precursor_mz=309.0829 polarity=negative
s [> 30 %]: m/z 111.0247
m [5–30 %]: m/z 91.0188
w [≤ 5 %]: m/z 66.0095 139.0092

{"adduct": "[M-H]-", "candidate_formulas": "C13H15FN4O2S (+0.6 ppm), C9H15FN4O7 (-7.4 ppm), C7H15ClF4N6O (-9.7 ppm); 60 CHNOPSFCl formulas within 10 ppm", "formula": "C13H15FN4O2S", "fragments": "111.0247 C6H4FO-, 91.0188 C6H3O-", "name": "1-[2-(2-fluorophenoxy)propyl]-3-(5-methyl-1,3,4-thiadiazol-2-yl)urea", "smiles": "Cc1nnc(NC(=O)NCC(C)Oc2ccccc2F)s1", "instrument": "Bruker timsTOF Pro 2", "collision_energy": "60 eV", "ccs": "254.0"}
